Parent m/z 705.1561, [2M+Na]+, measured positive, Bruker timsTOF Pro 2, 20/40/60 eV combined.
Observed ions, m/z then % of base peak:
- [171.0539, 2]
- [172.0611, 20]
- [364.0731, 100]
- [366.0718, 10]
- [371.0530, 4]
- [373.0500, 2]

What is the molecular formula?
C17H15N3O3S
